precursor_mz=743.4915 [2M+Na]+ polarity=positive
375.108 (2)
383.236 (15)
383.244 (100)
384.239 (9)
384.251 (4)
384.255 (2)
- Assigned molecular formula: C20H32N4O2
- Instrument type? Bruker timsTOF Pro 2
- CE: 60 eV
- Collision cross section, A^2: 275.0
